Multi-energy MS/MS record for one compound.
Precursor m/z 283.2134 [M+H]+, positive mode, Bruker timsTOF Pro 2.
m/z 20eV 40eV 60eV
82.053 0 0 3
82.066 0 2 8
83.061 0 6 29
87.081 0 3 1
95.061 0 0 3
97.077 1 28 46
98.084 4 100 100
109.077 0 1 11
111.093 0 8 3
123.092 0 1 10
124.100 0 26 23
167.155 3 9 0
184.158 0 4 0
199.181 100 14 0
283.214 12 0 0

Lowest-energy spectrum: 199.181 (C11H23N2O+) on top. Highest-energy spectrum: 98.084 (C5H10N2+) on top.
1. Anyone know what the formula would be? C14H26N4O2
2. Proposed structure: COC(CN1CCN(C)C(c2nc(C)no2)C1)C(C)C
3. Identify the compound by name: 4-(2-methoxy-3-methylbutyl)-1-methyl-2-(3-methyl-1,2,4-oxadiazol-5-yl)piperazine
